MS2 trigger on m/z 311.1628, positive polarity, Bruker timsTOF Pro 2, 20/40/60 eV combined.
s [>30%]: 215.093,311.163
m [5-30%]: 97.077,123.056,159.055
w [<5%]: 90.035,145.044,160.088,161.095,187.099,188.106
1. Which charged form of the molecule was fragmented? [M+H]+
2. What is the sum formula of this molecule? C16H18N6O
3. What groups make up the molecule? amide; benzene ring; pyrazole
4. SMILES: Cc1cc(C(=O)Nc2cccc(-c3nnc(C)n3C)c2)n(C)n1
